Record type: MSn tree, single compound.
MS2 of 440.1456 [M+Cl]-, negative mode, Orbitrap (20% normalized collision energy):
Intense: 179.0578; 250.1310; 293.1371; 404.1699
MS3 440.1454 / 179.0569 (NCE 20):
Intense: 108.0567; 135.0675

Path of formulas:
C17H23ClN7O5-, minus C10H16ClN3O3 gives C7H7N4O2-
Write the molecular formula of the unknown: C17H23N7O5
Which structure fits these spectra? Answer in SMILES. CN1C(=O)CC(C(=O)NC(Cc2cnc[nH]2)C(=O)N2CCCC2C(N)=O)NC1=O
Which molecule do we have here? Taltirelin
